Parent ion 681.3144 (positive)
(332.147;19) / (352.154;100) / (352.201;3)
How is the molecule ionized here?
[2M+Na]+
Determine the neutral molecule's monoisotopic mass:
329.1639
Chemical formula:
C16H24FNO5
Q: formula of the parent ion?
C32H48F2N2NaO10+
Product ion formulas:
352.154 C16H24FNNaO5+; 332.147 C16H23NNaO5+
Instrument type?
Bruker timsTOF Pro 2
Energy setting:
20/40/60 eV combined
CCS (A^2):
237.1
